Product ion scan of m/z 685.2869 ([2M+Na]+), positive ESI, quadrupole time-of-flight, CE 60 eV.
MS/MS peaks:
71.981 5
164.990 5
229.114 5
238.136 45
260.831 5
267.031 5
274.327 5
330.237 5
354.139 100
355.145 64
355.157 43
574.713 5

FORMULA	C18H19F2N3O
SMILES	Cc1ccnc(C2CCN(C(=O)Cc3ccc(F)c(F)c3)CC2)n1
